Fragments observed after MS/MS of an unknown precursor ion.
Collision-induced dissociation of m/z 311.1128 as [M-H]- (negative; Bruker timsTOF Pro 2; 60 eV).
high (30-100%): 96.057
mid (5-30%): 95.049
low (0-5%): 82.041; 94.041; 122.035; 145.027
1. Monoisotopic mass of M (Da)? 312.1198
2. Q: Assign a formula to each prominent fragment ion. 145.027 C7H4F3-, 96.057 C4H6N3-
3. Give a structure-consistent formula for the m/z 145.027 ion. C7H4F3-
4. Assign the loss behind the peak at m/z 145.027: C7H10N4O
5. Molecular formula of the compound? C14H15F3N4O
6. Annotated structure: Cc1n[nH]c(CC(=O)NC(C)c2ccccc2C(F)(F)F)n1
